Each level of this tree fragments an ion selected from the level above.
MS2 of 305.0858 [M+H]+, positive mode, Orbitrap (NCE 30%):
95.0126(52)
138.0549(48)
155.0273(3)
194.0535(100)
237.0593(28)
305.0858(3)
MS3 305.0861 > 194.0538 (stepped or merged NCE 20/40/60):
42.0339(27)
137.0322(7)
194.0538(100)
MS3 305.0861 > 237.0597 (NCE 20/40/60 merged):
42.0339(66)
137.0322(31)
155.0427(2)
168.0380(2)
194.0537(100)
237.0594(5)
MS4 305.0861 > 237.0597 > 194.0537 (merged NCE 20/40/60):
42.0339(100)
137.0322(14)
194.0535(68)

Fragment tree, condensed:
C11H12F3N4O3+ -(C5H5NO2)-> C6H7F3N3O+
C11H12F3N4O3+ -(C4H4O)-> C7H8F3N4O2+ -(CHNO)-> C6H7F3N3O+
Give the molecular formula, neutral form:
C11H11F3N4O3
Which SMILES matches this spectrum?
n1(CCNC(=O)c2ccco2)nc(C(F)(F)F)n(C)c1=O
